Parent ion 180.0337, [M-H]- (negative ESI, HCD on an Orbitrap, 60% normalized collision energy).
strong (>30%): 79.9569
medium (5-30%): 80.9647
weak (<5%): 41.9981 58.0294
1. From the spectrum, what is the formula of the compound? C5H11NO4S
2. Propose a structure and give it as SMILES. CC(=O)NCCCS(=O)(=O)O
3. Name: Acamprosate
